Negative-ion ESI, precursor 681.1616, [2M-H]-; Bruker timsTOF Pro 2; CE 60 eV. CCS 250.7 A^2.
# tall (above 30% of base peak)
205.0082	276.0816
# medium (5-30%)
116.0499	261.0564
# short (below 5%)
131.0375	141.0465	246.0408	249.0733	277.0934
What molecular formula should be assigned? C14H16FN3O4S. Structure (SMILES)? c1(C(C)C)nn(C)cc1NS(=O)(=O)c1cccc(C(=O)O)c1F.
